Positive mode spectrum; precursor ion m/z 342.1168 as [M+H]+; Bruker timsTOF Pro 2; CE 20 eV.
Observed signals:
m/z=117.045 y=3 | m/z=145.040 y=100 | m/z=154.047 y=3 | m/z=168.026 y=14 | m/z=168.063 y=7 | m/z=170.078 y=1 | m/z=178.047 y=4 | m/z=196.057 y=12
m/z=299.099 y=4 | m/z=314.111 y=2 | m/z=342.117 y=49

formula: C17H13F2N5O
rdbe: 13
groups: amide; benzene ring; aryl fluoride
smiles: O=C(c1ccc(-n2cnnn2)cc1)N1CCCc2cc(F)c(F)cc21
